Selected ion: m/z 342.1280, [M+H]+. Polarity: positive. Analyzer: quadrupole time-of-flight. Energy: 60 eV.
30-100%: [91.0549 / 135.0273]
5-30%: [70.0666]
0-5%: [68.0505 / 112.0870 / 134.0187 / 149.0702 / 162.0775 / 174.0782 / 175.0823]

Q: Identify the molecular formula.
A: C18H19N3O2S
Q: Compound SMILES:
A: O=C(C1Cc2ccccc2S1)N1CCCC1c1noc(C2CC2)n1
